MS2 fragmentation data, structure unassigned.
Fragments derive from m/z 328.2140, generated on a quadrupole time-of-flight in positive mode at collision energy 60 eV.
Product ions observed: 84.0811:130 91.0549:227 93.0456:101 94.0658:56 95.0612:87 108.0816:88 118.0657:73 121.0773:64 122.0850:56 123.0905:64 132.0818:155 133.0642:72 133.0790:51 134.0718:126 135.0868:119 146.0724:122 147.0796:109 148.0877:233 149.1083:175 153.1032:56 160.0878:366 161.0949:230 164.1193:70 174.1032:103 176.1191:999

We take [M+H]+, so the intact neutral weighs 328.2140 - 1.0073 = 327.2067 Da.
Formula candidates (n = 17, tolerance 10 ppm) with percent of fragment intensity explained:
C15H26FN5O2 -1.0 ppm, 80%
C18H25N5O +2.5 ppm, 94%
C16H30N3O2P -2.6 ppm, 80%
C15H29N5OS -7.8 ppm, 79%
Selected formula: C18H25N5O (error +2.5 ppm, RDBE 9).
Product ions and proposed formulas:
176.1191 C10H14N3+, loss of C8H12N2O
160.0878 C9H10N3+, loss of C9H16N2O
149.1083 C9H13N2+, loss of C9H13N3O
148.0877 C8H10N3+, loss of C10H16N2O
132.0818 C9H10N+, loss of C9H16N4O
Substructures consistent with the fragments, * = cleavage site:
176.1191 *CNc1ncnc2c1CCCCC2
160.0878 *Nc1ncnc2c1CCCCC2
149.1083 *c1ncnc2c1CCCCC2
The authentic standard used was N-{[(2R,3S)-2-(1-methyl-1H-pyrazol-5-yl)oxolan-3-yl]methyl}-5H,6H,7H,8H,9H-cyclohepta[d]pyrimidin-4-amine, C18H25N5O, SMILES Cn1nccc1C1OCCC1CNc1ncnc2c1CCCCC2.
